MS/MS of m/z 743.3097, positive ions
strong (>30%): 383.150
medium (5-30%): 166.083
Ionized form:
[2M+Na]+
Give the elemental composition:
C18H21FN4O3
Which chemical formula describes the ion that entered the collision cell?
C36H42F2N8NaO6+
Instrument:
Bruker timsTOF Pro 2
Energy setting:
40 eV
Collision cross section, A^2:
272.1
